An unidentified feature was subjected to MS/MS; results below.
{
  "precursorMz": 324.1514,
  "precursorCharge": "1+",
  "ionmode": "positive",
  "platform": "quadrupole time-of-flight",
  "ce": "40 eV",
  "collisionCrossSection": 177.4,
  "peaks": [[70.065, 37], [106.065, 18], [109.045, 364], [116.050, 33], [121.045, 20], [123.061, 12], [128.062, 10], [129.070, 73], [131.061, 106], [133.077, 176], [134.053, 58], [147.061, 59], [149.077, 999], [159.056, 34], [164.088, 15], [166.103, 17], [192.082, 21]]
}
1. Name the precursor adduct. [M+H]+
2. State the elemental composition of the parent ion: C19H19FN3O+
3. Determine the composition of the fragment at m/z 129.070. C10H9+
4. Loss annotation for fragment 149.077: C9H9N3O
5. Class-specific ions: 109.045 = fluorobenzyl; 70.065 = pyrrolinium (proline/pyrrolidine immonium)
6. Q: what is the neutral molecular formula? C19H18FN3O
7. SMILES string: c1(C2CCCN2C(=O)Nc2ccc3[nH]ccc3c2)ccc(F)cc1
